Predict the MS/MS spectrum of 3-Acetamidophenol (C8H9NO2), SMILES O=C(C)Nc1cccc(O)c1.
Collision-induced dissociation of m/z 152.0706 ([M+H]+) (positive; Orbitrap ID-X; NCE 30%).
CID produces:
43.018 2, 92.049 2, 110.060 100, 111.044 6, 152.070 6
